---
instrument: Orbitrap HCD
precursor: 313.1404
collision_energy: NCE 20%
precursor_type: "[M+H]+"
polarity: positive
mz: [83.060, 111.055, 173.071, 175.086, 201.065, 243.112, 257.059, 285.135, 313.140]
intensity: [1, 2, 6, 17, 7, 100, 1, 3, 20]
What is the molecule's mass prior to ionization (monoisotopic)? 312.1335
What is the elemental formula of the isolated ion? C15H17N6O2+
For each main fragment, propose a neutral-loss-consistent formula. 243.112 C14H15N2O2+; 201.065 C11H9N2O2+; 175.086 C10H11N2O+; 173.071 C10H9N2O+
Annotate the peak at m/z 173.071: C10H9N2O+
Neutral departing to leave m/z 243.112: CH2N4
What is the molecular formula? C15H16N6O2
Equivalents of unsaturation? 11
Notes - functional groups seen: amide, benzene ring, pyridine
Give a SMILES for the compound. C(CCn1cnnn1)C(=O)Nc1ccc2c(C)cc(=O)[nH]c2c1
